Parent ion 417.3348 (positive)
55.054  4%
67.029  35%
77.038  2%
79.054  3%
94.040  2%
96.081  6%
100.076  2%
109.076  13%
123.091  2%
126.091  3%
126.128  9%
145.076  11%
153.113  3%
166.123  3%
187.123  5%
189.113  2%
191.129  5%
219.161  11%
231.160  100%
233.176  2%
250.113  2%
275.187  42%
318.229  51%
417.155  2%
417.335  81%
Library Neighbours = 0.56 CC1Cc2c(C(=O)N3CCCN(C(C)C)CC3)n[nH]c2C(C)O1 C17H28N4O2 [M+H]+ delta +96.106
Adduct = [M+H]+
Neutral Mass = 416.3264
Formula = C23H40N6O
Precursor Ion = C23H41N6O+
Fragments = 318.229 C17H28N5O+, 275.187 C15H23N4O+, 231.160 C13H19N4+, 219.161 C12H19N4+, 145.076 C9H9N2+, 126.128 C8H16N+, 109.076 C6H9N2+, 67.029 C3H3N2+
Smiles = CCCNc1cc(N2CCCC(CCC(=O)NCCN3CCCCCC3)C2)ncn1
Name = N-[2-(AZEPAN-1-YL)ETHYL]-3-{1-[6-(PROPYLAMINO)PYRIMIDIN-4-YL]PIPERIDIN-3-YL}PROPANAMIDE
Instrument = Orbitrap ID-X, MSn scans merged into one pseudo-MS2
Collision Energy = NCE 20/40/45/60 merged
